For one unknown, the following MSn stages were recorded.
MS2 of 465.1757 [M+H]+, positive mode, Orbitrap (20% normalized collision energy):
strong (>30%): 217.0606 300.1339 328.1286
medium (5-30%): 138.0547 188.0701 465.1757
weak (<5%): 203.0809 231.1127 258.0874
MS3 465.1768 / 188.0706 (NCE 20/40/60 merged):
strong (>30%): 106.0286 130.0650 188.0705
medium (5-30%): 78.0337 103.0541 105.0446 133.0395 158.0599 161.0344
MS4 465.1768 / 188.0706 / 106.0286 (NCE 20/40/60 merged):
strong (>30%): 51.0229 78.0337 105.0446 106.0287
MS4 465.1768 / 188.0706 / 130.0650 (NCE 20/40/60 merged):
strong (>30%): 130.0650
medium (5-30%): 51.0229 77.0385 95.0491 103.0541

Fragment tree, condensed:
C24H25N4O6+, minus C13H15N3O4 gives C11H10NO2+, minus C5H6O gives C6H4NO+
C24H25N4O6+, minus C13H15N3O4 gives C11H10NO2+, minus C2H2O2 gives C9H8N+
Question: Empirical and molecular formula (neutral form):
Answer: C24H24N4O6
Question: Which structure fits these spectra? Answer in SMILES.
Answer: c1c(NC(=O)C2CCN(C(=O)c3ccc4c(=O)n(CC)c(=O)[nH]c4c3)CC2)ccc2c1OCO2
